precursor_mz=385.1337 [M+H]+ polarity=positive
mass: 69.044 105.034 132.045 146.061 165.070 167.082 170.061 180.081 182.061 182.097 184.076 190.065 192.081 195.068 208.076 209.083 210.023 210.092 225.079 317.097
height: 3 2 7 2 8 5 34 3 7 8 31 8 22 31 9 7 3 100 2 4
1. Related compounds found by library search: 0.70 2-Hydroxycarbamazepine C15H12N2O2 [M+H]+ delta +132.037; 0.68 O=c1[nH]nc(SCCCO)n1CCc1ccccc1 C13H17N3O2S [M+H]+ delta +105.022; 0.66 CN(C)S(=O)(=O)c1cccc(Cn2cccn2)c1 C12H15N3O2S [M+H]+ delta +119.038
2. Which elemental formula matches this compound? C19H20N4O3S
3. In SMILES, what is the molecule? CCNS(=O)(=O)c1cccc(C(=O)Nc2cccc(Cn3ccnc3)c2)c1
4. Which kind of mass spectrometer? Bruker timsTOF Pro 2
5. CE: 40 eV
6. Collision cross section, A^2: 182.8
